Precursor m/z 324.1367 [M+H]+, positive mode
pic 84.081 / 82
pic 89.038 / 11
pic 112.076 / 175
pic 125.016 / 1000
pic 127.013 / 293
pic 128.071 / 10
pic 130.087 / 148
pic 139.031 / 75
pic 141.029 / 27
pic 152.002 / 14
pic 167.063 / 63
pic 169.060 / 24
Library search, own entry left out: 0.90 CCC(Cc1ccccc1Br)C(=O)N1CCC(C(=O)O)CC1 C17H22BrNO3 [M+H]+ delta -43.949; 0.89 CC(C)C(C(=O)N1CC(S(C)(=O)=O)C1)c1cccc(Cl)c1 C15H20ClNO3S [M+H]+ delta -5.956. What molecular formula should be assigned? C17H22ClNO3. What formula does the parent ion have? C17H23ClNO3+. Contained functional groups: carboxylic acid; amide; benzene ring; piperidine; aryl chloride. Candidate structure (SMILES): CC(C)C(C(=O)N1CCC(C(=O)O)CC1)c1cccc(Cl)c1. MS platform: Bruker timsTOF Pro 2. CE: 40 eV. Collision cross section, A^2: 175.3.
